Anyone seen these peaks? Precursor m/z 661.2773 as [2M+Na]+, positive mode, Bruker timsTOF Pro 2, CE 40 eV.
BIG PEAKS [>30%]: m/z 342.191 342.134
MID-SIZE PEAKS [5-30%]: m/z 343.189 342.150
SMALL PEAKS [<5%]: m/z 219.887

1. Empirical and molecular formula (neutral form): C15H18FN5O2
2. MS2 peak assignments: 342.134 C15H18FN5NaO2+
